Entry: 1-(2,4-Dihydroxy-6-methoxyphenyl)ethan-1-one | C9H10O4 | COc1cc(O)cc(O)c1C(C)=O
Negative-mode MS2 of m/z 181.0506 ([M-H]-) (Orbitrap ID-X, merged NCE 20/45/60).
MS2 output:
large (above 30% of base peak): [166.026 [C8H6O4-], 181.050 [C9H9O4-]]
medium (5-30%): [95.013 [C5H3O2-], 123.008 [C6H3O3-], 138.031 [C7H6O3-]]
small (below 5%): [65.003, 124.016 [C6H4O3-], 139.039 [C7H7O3-]]
